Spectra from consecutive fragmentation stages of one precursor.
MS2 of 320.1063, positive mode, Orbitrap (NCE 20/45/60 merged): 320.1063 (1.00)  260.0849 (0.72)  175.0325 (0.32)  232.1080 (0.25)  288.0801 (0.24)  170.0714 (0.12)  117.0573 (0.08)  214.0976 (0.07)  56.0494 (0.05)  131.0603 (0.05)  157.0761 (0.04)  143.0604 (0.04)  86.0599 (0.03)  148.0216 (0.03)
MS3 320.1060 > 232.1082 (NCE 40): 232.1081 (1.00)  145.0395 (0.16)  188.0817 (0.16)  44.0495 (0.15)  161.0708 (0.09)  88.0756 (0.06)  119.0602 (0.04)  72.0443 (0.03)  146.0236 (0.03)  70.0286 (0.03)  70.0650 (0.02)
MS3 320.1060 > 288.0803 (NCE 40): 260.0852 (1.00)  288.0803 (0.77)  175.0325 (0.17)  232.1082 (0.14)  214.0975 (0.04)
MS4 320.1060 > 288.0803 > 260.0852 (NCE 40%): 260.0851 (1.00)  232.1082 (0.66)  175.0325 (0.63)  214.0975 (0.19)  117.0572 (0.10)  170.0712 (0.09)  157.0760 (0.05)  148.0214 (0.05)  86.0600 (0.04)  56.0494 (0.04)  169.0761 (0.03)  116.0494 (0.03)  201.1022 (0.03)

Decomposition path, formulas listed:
C15H18N3O3S+ -(CH4O)-> C14H14N3O2S+ -(CO)-> C13H14N3OS+
1. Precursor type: [M+H]+
2. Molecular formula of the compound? C15H17N3O3S
3. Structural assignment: COC(=O)CSc1nc(N2CCOCC2)c2ccccc2n1
